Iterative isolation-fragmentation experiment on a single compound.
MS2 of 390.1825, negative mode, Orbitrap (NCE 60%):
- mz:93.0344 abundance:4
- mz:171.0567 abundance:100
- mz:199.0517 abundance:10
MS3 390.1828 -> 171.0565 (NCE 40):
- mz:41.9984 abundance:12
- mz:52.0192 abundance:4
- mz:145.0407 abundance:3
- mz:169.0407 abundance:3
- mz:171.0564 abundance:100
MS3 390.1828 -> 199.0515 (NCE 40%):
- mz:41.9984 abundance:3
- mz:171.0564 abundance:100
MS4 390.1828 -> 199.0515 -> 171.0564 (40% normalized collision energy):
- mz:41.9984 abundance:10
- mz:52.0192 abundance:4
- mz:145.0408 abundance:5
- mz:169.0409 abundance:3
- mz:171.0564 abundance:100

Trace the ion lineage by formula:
C23H24N3O3- -(C13H17NO2)-> C10H7N2O-
C23H24N3O3- -(C12H17NO)-> C11H7N2O2- -(CO)-> C10H7N2O-
Q: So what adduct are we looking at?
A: [M-H]-
Q: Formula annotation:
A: C23H25N3O3
Q: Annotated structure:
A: O(CC1CCN(C(=O)CCc2nc3ccccc3c(=O)[nH]2)CC1)c1ccccc1
